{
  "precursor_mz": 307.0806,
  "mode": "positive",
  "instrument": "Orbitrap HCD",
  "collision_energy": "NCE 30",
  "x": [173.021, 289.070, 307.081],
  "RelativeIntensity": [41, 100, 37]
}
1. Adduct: [M+H]+
2. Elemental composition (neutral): C14H9F3N4O
3. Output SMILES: O=C(Nc1cccn2cnnc12)c1cccc(C(F)(F)F)c1
4. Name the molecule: N-{[1,2,4]TRIAZOLO[4,3-A]PYRIDIN-8-YL}-3-(TRIFLUOROMETHYL)BENZAMIDE
